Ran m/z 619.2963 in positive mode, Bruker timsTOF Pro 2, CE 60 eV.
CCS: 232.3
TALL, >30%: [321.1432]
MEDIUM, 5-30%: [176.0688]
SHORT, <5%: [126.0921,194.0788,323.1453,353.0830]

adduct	[2M+Na]+
formula	C14H22N2O5
fragments	321.1432 C14H22N2NaO5+, 176.0688 C8H11NNaO2+
rdbe	5
smiles	O=C(O)CC1CN(C(=O)CN2CCCCCC2=O)CCO1
name	2-{4-[2-(2-oxoazepan-1-yl)acetyl]morpholin-2-yl}acetic acid
